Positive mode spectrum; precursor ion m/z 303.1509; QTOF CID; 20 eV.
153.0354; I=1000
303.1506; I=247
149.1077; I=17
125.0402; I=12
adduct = [M+H]+
neutral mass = 302.1431
candidate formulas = C10H19FN8S (-0.4 ppm), C17H19FN2O2 (+1.9 ppm), C15H24FO3P (-3.6 ppm), C12H20ClFN6 (+4.7 ppm); 31 CHNOPSFCl formulas within 10 ppm
formula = C17H19FN2O2
precursor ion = C17H20FN2O2+
fragments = 153.0354 C8H6FO2+
smiles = COc1cc(C(=O)N(C)c2ccccc2N(C)C)ccc1F
name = N-[2-(dimethylamino)phenyl]-4-fluoro-3-methoxy-N-methylbenzamide
